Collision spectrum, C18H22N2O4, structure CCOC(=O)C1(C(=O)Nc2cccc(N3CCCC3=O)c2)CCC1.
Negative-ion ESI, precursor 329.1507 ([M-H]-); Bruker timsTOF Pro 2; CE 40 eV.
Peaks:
**Strong, above 30% of base peak** 127.076 [C7H11O2-]	99.045 [C5H7O2-]
**Medium, 5-30%** 83.049 [C5H7O-]
**Weak, below 5%** 239.118 [C15H15N2O-]	175.085
Collision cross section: 187.8
